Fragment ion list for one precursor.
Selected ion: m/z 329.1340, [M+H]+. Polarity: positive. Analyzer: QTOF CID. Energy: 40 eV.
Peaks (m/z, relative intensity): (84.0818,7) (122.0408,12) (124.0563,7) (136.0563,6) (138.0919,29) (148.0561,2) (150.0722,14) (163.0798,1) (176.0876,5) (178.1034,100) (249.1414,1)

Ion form [M+H]+; neutral M computed as 329.1340 - 1.0073 = 328.1267.
The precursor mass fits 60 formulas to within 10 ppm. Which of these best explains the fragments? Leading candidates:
C13H15F3N6O +2.4 ppm, 100%
C15H21FN2O3S +3.1 ppm, 100%
C15H24N2O2S2 -3.6 ppm, 100%
C13H18F2N6S -4.4 ppm, 100%
Fragment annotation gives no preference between C15H21FN2O3S and C13H15F3N6O; C15H21FN2O3S is the formula (+3.1 ppm, RDBE 6).
The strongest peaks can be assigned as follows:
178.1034 C11H13FN+, loss of C4H9NO3S
176.0876 C11H11FN+, loss of C4H11NO3S
150.0722 C9H9FN+, loss of C6H13NO3S
136.0563 C8H7FN+, loss of C7H15NO3S
124.0563 C7H7FN+, loss of C8H15NO3S
122.0408 C7H5FN+, loss of C8H17NO3S
84.0818 C5H10N+, loss of C10H12FNO3S; tetrahydropyridinium (piperidine type)
Substructures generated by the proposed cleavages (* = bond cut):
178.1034 *C1CCCN(c2ccccc2F)C1
176.0876 *C1CCCN(c2ccccc2F)C1
84.0818 *C1CCCN(*)C1
Match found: C15H21FN2O3S / CS(=O)(=O)CCC(=O)NC1CCCN(c2ccccc2F)C1
